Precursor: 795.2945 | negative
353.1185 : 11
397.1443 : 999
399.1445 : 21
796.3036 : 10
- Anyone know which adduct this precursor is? [2M-H]-
- Suggest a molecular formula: C18H26N2O6S
- MS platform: Bruker timsTOF Pro 2
- Collision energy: 20 eV
- Collision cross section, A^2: 266.8
